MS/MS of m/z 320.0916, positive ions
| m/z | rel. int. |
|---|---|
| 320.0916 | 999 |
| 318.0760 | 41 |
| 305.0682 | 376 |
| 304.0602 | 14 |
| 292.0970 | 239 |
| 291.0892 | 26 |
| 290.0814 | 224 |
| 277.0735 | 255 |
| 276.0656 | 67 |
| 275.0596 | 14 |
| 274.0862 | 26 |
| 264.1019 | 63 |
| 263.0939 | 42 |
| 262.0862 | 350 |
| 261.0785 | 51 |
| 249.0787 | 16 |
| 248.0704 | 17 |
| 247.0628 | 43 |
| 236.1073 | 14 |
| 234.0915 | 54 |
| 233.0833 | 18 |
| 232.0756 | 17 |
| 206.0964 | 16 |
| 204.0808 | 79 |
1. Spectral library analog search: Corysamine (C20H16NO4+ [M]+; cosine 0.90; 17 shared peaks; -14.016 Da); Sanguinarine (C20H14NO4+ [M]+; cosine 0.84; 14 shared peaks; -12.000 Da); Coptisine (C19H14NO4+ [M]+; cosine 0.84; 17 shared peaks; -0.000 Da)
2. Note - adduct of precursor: [M]+
3. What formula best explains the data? C19H14NO4+
4. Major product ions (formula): 305.0682 C18H11NO4+; 292.0970 C18H14NO3+; 290.0814 C18H12NO3+; 277.0735 C17H11NO3+; 262.0862 C17H12NO2+
5. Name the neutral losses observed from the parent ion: CO (carbon monoxide) to 292.0970; CH2O (formaldehyde) to 290.0814
6. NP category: Alkaloids / Tyrosine alkaloids
7. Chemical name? Pseudocoptisine
8. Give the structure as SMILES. c1c2c(cc3c1OCO3)-c1cc3cc4c(cc3c[n+]1CC2)OCO4
9. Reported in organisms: Thalictrum przewalskii
10. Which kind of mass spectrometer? Orbitrap ID-X
11. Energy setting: 60% (normalized)
